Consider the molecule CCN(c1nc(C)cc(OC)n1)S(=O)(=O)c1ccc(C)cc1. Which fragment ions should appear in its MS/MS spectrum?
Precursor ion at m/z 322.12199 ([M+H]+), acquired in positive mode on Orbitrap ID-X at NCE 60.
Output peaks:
<pre>
mz 69.04441 abund 2
mz 91.05388 abund 14 (C7H7+)
mz 96.04401 abund 2
mz 109.06433 abund 7
mz 110.07091 abund 4 (C5H8N3+)
mz 119.06005 abund 9 (C7H7N2+)
mz 123.05494 abund 11 (C6H7N2O+)
mz 124.06275 abund 6 (C6H8N2O+)
mz 138.06587 abund 10 (C6H8N3O+)
mz 139.07369 abund 6 (C6H9N3O+)
mz 152.08148 abund 100 (C7H10N3O+)
mz 166.09730 abund 4 (C8H12N3O+)
</pre>
